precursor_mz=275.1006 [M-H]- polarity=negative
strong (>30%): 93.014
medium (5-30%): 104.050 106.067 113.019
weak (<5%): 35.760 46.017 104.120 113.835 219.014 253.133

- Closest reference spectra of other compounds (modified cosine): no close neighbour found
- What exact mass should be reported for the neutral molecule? 276.1074
- Which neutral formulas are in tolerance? C15H14F2N2O (+1.7 ppm), C14H19ClF2O (-5.0 ppm), C11H21N2O2PS (+6.3 ppm); 23 CHNOPSFCl formulas within 10 ppm
- What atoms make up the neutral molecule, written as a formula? C15H14F2N2O
- Predicted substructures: amide; benzene ring; aryl fluoride
- Propose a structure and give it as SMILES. O=C(NCc1cc(F)cc(F)c1)c1[nH]ccc1C1CC1
- Identified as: 3-cyclopropyl-N-[(3,5-difluorophenyl)methyl]-1H-pyrrole-2-carboxamide
- MS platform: Bruker timsTOF Pro 2
- Collision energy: 60 eV
- CCS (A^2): 175.4
